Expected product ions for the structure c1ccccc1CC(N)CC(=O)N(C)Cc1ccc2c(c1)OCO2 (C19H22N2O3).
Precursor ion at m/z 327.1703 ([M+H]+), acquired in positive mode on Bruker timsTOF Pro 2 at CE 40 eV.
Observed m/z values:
77.0384 | 53 <C6H5+>; 79.0542 | 21 <C6H7+>; 105.0336 | 26 <C7H5O+>; 120.0811 | 78 <C8H10N+>; 135.0444 | 999 <C8H7O2+>
Collision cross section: 184.5
